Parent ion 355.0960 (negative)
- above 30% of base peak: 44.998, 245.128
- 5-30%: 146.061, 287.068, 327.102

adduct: [M+HCOO]-
neutral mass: 310.0987
candidate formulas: C14H21ClF2OS (+2.7 ppm), C14H18N2O4S (-3.0 ppm), C14H15FN2O5 (+4.2 ppm); 28 CHNOPSFCl formulas within 5 ppm
formula: C14H18N2O4S
precursor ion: C15H19N2O6S-
fragments: 245.128 C14H17N2O2-; 146.061 C9H8NO-
smiles: CC(C)CNC(=O)c1cccc(N2C(=O)CCS2(=O)=O)c1
instrument: Orbitrap ID-X
collision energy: NCE 15/20/60 merged
